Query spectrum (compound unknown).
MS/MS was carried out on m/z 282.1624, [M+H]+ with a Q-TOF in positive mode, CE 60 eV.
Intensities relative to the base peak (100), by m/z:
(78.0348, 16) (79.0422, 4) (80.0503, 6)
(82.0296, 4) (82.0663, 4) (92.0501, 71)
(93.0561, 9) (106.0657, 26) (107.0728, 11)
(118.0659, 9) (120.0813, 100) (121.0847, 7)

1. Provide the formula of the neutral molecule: C14H20FN3O2
2. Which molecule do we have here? 4-fluoro-2-(hydroxymethyl)-N-[2-(pyridin-2-yl)propyl]pyrrolidine-1-carboxamide
3. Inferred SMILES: CC(CNC(=O)N1CC(F)CC1CO)c1ccccn1
